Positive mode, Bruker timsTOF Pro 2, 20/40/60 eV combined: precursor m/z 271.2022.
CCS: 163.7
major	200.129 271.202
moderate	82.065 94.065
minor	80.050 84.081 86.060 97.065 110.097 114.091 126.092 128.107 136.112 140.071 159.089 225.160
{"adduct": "[M+H]+", "formula": "C14H26N2O3", "smiles": "C1C(OC)CC(CN2CCCC2)N1C(=O)COCC"}
